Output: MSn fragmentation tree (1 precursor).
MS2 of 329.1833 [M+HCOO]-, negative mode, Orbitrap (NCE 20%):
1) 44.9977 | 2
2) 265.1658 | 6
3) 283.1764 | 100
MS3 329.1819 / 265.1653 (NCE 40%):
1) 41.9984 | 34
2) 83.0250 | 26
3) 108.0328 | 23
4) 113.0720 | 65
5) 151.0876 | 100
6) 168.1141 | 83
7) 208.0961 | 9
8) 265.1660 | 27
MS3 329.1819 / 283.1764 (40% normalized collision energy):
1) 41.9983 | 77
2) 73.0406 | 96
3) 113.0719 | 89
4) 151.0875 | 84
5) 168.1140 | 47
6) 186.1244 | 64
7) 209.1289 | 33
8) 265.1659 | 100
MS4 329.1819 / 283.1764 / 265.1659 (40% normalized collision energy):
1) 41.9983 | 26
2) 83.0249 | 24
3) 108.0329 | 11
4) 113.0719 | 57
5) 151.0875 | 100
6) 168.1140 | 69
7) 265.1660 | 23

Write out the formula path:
C14H25N4O5-, minus CH4O3 gives C13H21N4O2-
C14H25N4O5-, minus CH2O2 gives C13H23N4O3-, minus H2O gives C13H21N4O2-
Question: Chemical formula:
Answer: C13H24N4O3
Question: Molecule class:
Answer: Carboxylic acids and derivatives / Amino acids, peptides, and analogues
Question: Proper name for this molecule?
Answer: Melanostatin
Question: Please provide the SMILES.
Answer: CC(C)CC(NC(=O)C1CCCN1)C(=O)NCC(N)=O
Question: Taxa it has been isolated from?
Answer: Streptomyces clavifer
